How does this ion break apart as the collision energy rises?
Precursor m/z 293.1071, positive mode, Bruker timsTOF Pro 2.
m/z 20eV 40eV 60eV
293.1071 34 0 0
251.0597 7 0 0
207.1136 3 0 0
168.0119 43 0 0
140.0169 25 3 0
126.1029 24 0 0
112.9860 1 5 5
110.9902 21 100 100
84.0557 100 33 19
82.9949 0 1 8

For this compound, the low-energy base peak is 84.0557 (C3H6N3+) and the high-energy base peak is 110.9902 (C5H3OS+).
Which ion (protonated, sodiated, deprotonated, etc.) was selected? [M+H]+. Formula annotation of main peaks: 168.0119 C7H6NO2S+; 140.0169 C6H6NOS+; 126.1029 C6H12N3+; 110.9902 C5H3OS+; 84.0557 C3H6N3+. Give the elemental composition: C13H16N4O2S. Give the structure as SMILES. CC(C)n1nccc1NC(=O)CNC(=O)c1cccs1.
